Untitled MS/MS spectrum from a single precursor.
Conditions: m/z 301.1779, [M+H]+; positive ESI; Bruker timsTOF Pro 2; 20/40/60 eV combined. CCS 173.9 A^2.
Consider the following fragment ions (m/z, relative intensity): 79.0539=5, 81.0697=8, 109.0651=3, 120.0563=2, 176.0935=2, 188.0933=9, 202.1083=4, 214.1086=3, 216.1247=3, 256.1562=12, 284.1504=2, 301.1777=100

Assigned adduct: [M+H]+. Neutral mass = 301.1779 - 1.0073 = 300.1706 Da.
Of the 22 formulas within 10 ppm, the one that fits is C15H20N6O (+2.5 ppm, RDBE 9).
Reading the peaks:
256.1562 C14H18N5+, loss of formamide (or NH3 + CO) (CH3NO)
214.1086 C11H12N5+, loss of C4H9NO
202.1083 C10H12N5+, loss of C5H9NO
188.0933 C9H10N5+, loss of C6H11NO
81.0697 C6H9+, loss of C9H12N6O
79.0539 C6H7+, loss of C9H14N6O
With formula C15H20N6O, the structure that explains the spectrum is Cc1nccn1-c1cncc(N2CC(C(N)=O)CCC2C)n1.
